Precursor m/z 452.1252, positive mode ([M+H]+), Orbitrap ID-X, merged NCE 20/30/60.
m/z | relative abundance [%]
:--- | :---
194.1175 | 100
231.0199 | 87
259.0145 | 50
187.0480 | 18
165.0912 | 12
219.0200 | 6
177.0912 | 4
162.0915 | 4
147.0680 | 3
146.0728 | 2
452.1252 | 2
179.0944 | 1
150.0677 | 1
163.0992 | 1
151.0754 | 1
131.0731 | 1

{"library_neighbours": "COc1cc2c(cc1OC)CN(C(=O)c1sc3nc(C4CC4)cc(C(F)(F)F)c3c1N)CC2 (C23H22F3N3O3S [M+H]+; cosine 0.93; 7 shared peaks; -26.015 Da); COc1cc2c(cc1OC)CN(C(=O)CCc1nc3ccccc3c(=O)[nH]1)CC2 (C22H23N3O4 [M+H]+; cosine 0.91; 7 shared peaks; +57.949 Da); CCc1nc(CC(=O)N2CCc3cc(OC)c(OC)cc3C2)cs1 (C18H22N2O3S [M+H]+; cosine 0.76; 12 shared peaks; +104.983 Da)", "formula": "C21H20F3N3O3S", "fragments": "259.0145 C10H6F3N2OS+; 231.0199 C9H6F3N2S+; 194.1175 C11H16NO2+", "smiles": "COc1cc2c(cc1OC)CN(C(=O)CSc1nc(C)cc(C(F)(F)F)c1C#N)CC2"}
